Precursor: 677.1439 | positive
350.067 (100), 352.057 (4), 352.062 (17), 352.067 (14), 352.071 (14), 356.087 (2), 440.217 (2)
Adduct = [2M+Na]+
Formula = C14H15ClFN3O3
Smiles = N(C(=O)C(C)Oc1ccc(F)cc1Cl)C(C)c1nc(C)no1
Instrument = Bruker timsTOF Pro 2
Collision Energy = stepped 20/40/60 eV
Ccs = 245.5
